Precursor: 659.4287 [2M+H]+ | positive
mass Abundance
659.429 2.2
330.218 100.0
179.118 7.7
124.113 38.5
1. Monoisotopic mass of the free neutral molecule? 329.2103
2. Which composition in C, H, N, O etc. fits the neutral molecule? C19H27N3O2
3. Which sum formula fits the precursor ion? C38H55N6O4+
4. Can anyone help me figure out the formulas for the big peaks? 330.218 C19H28N3O2+, 179.118 C10H15N2O+, 124.113 C8H14N+
5. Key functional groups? amide, secondary amine, benzene ring, pyrrolidine
6. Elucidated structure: Cc1cc(NC(=O)C2CC3CCCCC3N2)ccc1C(=O)N(C)C
7. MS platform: Bruker timsTOF Pro 2
8. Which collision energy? 20/40/60 eV combined
9. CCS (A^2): 266.7
